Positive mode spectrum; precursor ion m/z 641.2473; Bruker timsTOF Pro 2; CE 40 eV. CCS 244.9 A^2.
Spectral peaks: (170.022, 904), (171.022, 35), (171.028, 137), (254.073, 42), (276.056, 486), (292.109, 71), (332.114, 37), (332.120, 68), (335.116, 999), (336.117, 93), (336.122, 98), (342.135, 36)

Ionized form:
[2M+Na]+
Predicted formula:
C15H17F2N3O2
Assign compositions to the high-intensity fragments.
254.073 C14H9FN3O+
Moieties:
amide; benzene ring; pyrazole; aryl fluoride
Assigned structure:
Cn1cc(C(=O)Nc2cc(F)c(OC(C)(C)C)c(F)c2)cn1
